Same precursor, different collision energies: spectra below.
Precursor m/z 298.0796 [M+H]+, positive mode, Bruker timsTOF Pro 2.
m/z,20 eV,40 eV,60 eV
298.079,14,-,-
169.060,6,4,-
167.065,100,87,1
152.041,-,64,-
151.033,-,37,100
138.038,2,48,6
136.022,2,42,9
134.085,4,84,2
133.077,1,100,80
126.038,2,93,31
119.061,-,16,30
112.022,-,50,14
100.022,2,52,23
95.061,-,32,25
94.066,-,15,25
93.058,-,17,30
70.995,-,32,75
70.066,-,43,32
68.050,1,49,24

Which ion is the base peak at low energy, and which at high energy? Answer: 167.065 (C8H11N2S+) and 151.033 (C7H7N2S+), respectively.
1. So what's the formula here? C11H15N5OS2
2. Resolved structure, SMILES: CN(c1nc(CSc2n[nH]c(=O)n2C)cs1)C1CC1
